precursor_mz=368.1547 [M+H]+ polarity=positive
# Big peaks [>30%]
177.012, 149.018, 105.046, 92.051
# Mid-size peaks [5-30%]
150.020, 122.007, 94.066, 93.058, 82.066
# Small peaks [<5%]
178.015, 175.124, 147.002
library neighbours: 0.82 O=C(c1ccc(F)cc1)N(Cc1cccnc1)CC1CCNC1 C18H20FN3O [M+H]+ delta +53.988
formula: C19H21N5OS
fragments: 177.012 C8H5N2OS+, 149.018 C7H5N2S+, 105.046 C6H5N2+, 94.066 C6H8N+, 92.051 C6H6N+
groups: amide; tertiary amine; pyridine; piperidine; thiophene
smiles: Nc1c(C(=O)NC2CCN(Cc3cccnc3)CC2)sc2ncccc12
instrument: Bruker timsTOF Pro 2
collision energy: 60 eV
ccs: 189.5
